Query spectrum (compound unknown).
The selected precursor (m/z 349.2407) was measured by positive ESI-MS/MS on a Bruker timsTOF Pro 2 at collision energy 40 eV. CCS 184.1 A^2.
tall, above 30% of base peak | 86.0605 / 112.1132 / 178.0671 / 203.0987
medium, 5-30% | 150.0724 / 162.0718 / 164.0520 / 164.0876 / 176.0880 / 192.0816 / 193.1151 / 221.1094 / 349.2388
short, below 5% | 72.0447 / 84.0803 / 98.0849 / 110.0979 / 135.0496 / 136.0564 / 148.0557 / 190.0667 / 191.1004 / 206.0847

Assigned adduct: [M+H]+. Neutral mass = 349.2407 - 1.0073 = 348.2334 Da.
formula_candidates=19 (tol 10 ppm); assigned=C19H29FN4O; error=+2.5 ppm; rdbe=7
Peak-by-peak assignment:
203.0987 C12H12FN2+, loss of C7H18N2O
192.0816 C11H11FNO+, loss of C8H19N3
178.0671 C10H9FNO+, loss of C9H21N3
164.0520 C9H7FNO+, loss of C10H23N3
150.0724 C9H9FN+, loss of C10H21N3O
112.1132 C7H14N+, loss of C12H16FN3O
86.0605 C4H8NO+, loss of C15H22FN3
Fragmentation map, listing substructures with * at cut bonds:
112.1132 *C1CCN(CC)CC1
Spectrum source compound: CCN1CCC(NC(=O)c2cc(F)ccc2N2CCN(C)CC2)CC1, C19H29FN4O.
